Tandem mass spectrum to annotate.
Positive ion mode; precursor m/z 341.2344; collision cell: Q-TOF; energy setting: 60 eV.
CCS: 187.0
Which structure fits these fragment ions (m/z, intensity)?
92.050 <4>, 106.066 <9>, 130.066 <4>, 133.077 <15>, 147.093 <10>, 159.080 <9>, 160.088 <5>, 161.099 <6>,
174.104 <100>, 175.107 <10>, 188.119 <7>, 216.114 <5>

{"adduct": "[M+H]+", "precursor_ion": "C20H29N4O+", "fragments": "188.119 C11H14N3+, 174.104 C10H12N3+, 106.066 C7H8N+", "formula": "C20H28N4O", "rdbe": "9", "smiles": "Cc1cc2nc(C)c(CCC(=O)N(C3CCCC3)C3CC3)c(C)n2n1"}
